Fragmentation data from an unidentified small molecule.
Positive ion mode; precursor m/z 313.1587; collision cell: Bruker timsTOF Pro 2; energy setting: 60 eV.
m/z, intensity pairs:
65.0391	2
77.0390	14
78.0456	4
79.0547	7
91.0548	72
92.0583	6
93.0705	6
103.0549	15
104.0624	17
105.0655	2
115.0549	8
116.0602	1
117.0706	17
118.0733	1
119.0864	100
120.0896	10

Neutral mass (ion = [M+H]+): 313.1587 - 1.0073 = 312.1514 Da.
Taking C15H24N2O3S from the 35 candidates at 10 ppm (+2.1 ppm error, RDBE 5).
Here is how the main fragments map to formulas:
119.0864 C9H11+, loss of C6H14N2O3S
117.0706 C9H9+, loss of C6H16N2O3S
104.0624 C8H8+, loss of C7H17N2O3S
103.0549 C8H7+, loss of C7H18N2O3S
91.0548 C7H7+, loss of C8H18N2O3S; benzyl/tropylium
Suggested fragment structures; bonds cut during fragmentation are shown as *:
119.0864 *Cc1ccc(C)c(C)c1
117.0706 *Cc1ccc(C)c(C)c1
104.0624 *c1ccc(C)c(C)c1
103.0549 *c1ccc(C)c(C)c1
The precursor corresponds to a C15H24N2O3S species with structure c1cc(C)c(C)cc1CNCCS(=O)(=O)N1CCOCC1.
